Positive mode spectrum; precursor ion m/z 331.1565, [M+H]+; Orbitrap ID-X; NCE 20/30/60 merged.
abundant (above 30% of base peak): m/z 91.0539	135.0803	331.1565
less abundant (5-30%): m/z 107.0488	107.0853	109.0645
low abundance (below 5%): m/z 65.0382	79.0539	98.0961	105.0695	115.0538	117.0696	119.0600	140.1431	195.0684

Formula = C19H23ClN2O
Smiles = CCOc1ccccc1CN1CCN(c2ccc(Cl)cc2)CC1
